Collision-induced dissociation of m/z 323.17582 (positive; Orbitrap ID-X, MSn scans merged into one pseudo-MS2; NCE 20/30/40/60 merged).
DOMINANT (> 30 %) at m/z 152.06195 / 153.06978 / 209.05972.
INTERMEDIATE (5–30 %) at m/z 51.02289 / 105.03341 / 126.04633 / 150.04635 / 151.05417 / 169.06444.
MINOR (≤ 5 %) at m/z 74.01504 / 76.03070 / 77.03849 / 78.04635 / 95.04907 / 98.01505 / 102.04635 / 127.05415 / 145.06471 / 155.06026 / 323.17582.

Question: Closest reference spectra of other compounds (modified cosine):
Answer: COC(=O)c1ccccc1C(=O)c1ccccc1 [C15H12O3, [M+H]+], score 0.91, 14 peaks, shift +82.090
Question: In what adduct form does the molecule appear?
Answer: [M+H]+
Question: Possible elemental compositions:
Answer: C12H24ClFN6O (+0.4 ppm), C20H22N2O2 (+1.3 ppm), C10H20F2N8O2 (+2.5 ppm), C17H26ClF3 (+3.2 ppm); 15 CHNOPSFCl formulas within 5 ppm
Question: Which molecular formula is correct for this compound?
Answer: C20H22N2O2
Question: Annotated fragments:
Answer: 209.05972 C14H9O2+; 153.06978 C12H9+; 152.06195 C12H8+; 151.05417 C12H7+; 105.03341 C7H5O+
Question: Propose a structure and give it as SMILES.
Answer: CCN1CCN(C(=O)c2ccccc2C(=O)c2ccccc2)CC1
